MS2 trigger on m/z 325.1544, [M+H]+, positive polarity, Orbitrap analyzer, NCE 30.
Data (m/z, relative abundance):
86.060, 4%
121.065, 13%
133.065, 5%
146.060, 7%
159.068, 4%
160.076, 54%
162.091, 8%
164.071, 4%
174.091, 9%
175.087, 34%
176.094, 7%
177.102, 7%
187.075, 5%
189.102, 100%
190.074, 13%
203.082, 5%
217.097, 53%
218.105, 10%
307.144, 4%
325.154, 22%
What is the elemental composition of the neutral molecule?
C19H20N2O3
Tentative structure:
Cc1ccc(OCC(=O)NN=C2CCOc3c(C)cccc32)cc1
